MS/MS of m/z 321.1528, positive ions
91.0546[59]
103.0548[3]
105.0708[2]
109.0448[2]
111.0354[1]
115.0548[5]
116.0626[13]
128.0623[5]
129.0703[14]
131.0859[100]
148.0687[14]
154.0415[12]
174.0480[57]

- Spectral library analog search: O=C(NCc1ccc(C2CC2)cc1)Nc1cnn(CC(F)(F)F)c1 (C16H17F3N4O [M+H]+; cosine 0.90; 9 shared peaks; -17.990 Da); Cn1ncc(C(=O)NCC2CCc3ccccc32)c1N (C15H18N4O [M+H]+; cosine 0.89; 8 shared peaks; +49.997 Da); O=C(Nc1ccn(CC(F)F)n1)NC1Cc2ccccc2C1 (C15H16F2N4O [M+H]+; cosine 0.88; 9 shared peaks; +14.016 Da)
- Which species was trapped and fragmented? [M+H]+
- Mass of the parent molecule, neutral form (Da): 320.1449
- Formulas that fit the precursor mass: C18H22ClFN2 (-0.1 ppm), C16H18F2N4O (+2.0 ppm), C14H24O8 (-5.0 ppm), C12H24ClF3N2O2 (-7.2 ppm), C15H28O3S2 (-7.7 ppm); 36 CHNOPSFCl formulas within 10 ppm
- Based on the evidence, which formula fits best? C16H18F2N4O
- Main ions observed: 174.0480 C6H6F2N3O+; 154.0415 C6H5FN3O+; 148.0687 C5H8F2N3+; 131.0859 C10H11+; 129.0703 C10H9+; 128.0623 C5H7FN3+; 115.0548 C9H7+; 91.0546 C7H7+
- Single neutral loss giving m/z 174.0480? C10H13N
- Functional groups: urea, benzene ring, pyrazole
- Any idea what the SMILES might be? c1cc(NC(=O)NCC2CC2c2ccccc2)nn1CC(F)F
- Which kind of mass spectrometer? Bruker timsTOF Pro 2
- CE: 40 eV
- CCS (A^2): 171.3
